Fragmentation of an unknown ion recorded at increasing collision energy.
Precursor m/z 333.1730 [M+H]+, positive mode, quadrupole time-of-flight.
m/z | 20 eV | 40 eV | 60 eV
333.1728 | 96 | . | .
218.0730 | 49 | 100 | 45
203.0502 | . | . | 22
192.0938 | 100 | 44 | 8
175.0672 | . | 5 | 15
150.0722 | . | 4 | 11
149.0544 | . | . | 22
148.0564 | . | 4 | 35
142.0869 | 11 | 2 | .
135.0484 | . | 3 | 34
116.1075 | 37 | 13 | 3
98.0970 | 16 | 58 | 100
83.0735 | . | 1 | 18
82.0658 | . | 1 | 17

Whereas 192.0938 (C10H11FN3+) is the most intense fragment under gentle conditions, 98.0970 (C6H12N+) prevails under harsh ones.
Best-fit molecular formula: C17H21FN4O2
Top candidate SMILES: CC(O)C1CCCN1C(=O)Nc1cc(-c2ccc(F)cc2)n(C)n1
